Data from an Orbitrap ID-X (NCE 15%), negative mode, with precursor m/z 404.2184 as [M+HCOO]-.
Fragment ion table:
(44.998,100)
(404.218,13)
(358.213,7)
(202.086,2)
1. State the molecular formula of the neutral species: C20H29N3O3
2. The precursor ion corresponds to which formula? C21H30N3O5-
3. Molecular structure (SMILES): CCOc1ccc(N2CC(NC(=O)NC3CCCCC3C)CC2=O)cc1
